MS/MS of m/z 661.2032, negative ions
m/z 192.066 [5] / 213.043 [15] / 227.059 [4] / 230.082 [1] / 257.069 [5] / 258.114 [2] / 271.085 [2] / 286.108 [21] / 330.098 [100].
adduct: [2M-H]-
formula: C17H17NO6
fragments: 330.098 C17H16NO6-, 286.108 C16H16NO4-, 192.066 C10H10NO3-
smiles: Cc1oc(CNC(=O)c2ccc3c(c2)OCCCO3)cc1C(=O)O
name: 5-{[(3,4-dihydro-2H-1,5-benzodioxepin-7-yl)formamido]methyl}-2-methylfuran-3-carboxylic acid
instrument: Bruker timsTOF Pro 2
collision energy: 20/40/60 eV combined
ccs: 251.2
